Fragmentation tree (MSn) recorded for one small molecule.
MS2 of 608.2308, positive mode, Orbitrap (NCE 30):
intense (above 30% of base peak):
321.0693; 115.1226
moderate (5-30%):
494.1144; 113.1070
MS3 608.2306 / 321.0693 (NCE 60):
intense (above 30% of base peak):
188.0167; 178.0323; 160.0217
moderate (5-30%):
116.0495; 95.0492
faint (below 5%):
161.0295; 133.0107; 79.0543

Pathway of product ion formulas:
C32H33F3N5O2S+, minus C14H20F3N3 gives C18H13N2O2S+
Q: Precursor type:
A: [M+H]+
Q: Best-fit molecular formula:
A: C32H32F3N5O2S
Q: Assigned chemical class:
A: Benzene and substituted derivatives / Anilides
Q: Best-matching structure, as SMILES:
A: CCN1CCN(Cc2ccc(NC(=O)c3ccc(C)c(NC(=O)c4cncc(-c5cccs5)c4)c3)cc2C(F)(F)F)CC1
Q: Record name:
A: ALW-II-41-27
